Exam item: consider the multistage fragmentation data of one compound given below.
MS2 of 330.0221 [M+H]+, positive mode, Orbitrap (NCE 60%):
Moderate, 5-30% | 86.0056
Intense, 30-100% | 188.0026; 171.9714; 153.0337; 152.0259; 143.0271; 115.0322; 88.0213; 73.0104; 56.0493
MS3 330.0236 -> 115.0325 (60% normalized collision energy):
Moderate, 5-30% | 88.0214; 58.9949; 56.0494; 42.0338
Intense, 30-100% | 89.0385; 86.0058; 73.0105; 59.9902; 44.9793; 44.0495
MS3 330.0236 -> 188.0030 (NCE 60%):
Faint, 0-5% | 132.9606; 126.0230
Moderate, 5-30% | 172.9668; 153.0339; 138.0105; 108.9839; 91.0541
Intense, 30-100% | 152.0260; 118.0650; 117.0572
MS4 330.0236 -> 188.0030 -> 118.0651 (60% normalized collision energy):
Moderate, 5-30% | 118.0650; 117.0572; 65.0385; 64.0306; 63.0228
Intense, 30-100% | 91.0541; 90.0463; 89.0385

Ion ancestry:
C13H14Cl2N3OS+ -(C9H7Cl2NO)-> C4H7N2S+
C13H14Cl2N3OS+ -(C5H6N2OS)-> C8H8Cl2N+ -(Cl2)-> C8H8N+
Best-fit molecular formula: C13H13Cl2N3OS. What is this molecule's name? 2-[4-(3,4-dichlorophenyl)-1-piperazinyl]-1,3-thiazol-4(5H)-one. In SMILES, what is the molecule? O=C1CSC(N2CCN(c3ccc(Cl)c(Cl)c3)CC2)=N1.
